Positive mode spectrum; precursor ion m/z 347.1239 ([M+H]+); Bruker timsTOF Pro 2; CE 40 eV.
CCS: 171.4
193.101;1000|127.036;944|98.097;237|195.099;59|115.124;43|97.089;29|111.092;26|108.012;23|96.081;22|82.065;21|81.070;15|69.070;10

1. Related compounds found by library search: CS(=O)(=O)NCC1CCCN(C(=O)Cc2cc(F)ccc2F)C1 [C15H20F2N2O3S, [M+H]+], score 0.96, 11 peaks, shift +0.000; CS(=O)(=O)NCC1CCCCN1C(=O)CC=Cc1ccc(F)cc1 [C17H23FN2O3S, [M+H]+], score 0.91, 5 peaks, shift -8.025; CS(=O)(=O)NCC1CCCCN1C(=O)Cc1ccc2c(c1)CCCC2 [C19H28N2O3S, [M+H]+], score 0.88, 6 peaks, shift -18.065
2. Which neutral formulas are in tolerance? C15H20F2N2O3S (+1.0 ppm), C18H14N6O2 (-3.5 ppm), C18H19FN2O2S (+4.3 ppm), C19H20FO3P (+9.3 ppm); 88 CHNOPSFCl formulas within 10 ppm
3. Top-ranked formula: C15H20F2N2O3S
4. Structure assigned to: N-({1-[2-(2,6-difluorophenyl)acetyl]piperidin-3-yl}methyl)methanesulfonamide
5. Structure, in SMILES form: CS(=O)(=O)NCC1CCCN(C(=O)Cc2c(F)cccc2F)C1
